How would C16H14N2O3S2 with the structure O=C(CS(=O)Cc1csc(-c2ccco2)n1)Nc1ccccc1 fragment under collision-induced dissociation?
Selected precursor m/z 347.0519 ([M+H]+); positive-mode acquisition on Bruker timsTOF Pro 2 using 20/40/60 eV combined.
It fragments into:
(70.996 5)
(94.029 5)
(104.050 2)
(123.092 4)
(132.045 13)
(136.022 6)
(137.030 4)
(164.017 100)
(165.025 57)
(182.028 6)
(195.989 6)
(198.004 7)
(329.042 12)
CCS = 247.8
